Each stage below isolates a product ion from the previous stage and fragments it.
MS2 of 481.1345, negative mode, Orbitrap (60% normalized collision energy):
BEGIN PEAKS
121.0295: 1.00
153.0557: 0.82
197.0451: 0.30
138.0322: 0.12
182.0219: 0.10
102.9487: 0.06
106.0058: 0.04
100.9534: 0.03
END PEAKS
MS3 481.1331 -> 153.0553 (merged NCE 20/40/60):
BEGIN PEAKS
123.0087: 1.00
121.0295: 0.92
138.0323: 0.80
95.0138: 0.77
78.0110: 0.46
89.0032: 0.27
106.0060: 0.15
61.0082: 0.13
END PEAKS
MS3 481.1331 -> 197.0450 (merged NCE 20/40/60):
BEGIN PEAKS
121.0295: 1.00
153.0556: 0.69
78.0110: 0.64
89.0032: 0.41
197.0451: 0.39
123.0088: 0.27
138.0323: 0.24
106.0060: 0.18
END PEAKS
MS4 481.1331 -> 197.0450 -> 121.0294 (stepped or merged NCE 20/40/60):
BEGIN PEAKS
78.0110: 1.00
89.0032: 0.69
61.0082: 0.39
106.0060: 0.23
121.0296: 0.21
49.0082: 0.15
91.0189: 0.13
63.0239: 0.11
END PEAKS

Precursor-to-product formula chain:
C22H25O12- -(C14H16O9)-> C8H9O3-
C22H25O12- -(C13H16O7)-> C9H9O5- -(C2H4O3)-> C7H5O2-
Determine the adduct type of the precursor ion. [M-H]-
MolecularFormula: C22H26O12
Assign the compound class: Tannins / Hydrolyzable tannins
Compound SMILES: COc1cc(C(=O)OCc2ccc(OC3OC(CO)C(O)C(O)C3O)c(O)c2)cc(OC)c1O
